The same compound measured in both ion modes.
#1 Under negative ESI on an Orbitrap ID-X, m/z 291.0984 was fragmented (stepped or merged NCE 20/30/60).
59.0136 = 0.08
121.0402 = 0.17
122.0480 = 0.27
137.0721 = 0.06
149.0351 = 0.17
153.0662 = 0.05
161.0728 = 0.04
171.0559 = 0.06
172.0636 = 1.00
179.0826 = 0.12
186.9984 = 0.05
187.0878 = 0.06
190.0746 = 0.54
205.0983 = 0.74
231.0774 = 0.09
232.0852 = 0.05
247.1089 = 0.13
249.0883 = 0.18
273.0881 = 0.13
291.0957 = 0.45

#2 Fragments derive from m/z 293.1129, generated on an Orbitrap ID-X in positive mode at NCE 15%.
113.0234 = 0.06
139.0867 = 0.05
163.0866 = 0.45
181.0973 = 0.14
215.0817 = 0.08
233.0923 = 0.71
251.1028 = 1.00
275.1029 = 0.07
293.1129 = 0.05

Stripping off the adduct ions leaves 292.1057 from 291.0984 as [M-H]-; 292.1056 from 293.1129 as [M+H]+.
1. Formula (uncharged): C14H16N2O5
2. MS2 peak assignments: from the [M+H]+ precursor, 251.1028 C12H15N2O4+; 233.0923 C12H13N2O3+; 215.0817 C12H11N2O2+; 181.0973 C9H13N2O2+; 163.0866 C9H11N2O+
3. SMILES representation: OC(=O)C1CC1C(=O)Nc1cc(OC)ccc1NC(C)=O
